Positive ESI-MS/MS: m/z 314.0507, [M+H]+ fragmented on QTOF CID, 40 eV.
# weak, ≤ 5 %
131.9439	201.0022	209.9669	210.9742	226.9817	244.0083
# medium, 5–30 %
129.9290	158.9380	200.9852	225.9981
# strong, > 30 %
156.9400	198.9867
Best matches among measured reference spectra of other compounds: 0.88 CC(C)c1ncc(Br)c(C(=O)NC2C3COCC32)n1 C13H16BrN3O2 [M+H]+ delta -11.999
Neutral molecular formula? C12H16BrN3O2
Peak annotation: 225.9981 C8H9BrN3+, 198.9867 C7H8BrN2+, 156.9400 C4H2BrN2+
Structure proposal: n1cc(Br)c(C(=O)NC(C=C)CO)nc1C(C)C
